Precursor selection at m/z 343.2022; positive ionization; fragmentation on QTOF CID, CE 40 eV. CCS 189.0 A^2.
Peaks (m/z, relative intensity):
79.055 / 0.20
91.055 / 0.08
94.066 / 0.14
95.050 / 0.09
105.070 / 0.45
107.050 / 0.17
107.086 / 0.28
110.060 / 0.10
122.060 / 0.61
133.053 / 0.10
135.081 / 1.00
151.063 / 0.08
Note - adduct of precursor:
[M+H]+
The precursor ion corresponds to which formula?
C20H27N2O3+
Fragmentation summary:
135.081 C9H11O+, 122.060 C7H8NO+, 110.060 C6H8NO+, 107.086 C8H11+, 107.050 C7H7O+, 105.070 C8H9+, 94.066 C6H8N+, 79.055 C6H7+
State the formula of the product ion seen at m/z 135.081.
C9H11O+
What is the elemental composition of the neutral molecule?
C20H26N2O3
double_bond_equivalents:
9
What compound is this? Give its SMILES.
CCc1ccc(OCC(=O)NCC(c2ccco2)N2CCCC2)cc1
Which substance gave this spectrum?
2-(4-ethylphenoxy)-N-[2-(furan-2-yl)-2-(pyrrolidin-1-yl)ethyl]acetamide
